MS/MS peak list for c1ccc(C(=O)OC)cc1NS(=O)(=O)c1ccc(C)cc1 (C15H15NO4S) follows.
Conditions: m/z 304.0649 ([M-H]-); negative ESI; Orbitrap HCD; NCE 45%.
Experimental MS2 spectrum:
质荷比	相对强度	归属
107.0498	174	C7H7O-
149.0479	715	C8H7NO2-
150.0557	999	C8H8NO2-
180.0813	179
181.0893	382
240.1022	156
245.0502	183	C13H11NO2S-
304.0635	744	C15H14NO4S-
